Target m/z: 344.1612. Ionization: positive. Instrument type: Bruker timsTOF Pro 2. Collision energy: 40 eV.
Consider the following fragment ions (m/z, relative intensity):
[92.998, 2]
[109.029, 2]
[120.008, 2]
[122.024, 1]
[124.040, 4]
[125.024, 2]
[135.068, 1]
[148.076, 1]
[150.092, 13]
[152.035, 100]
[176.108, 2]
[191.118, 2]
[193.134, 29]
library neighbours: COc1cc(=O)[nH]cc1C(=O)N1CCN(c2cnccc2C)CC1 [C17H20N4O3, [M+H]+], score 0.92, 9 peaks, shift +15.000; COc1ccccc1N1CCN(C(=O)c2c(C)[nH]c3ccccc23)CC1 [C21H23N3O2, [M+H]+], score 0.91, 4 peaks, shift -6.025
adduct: [M+H]+
formula: C18H21N3O4
precursor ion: C18H22N3O4+
fragments: 193.134 C11H17N2O+; 152.035 C7H6NO3+; 150.092 C9H12NO+; 124.040 C6H6NO2+
groups: amide; methoxy; aniline nitrogen; benzene ring; pyridine; piperazine
smiles: c1(C(=O)N2CCN(c3cccc(OC)c3)CC2)c[nH]c(=O)cc1OC
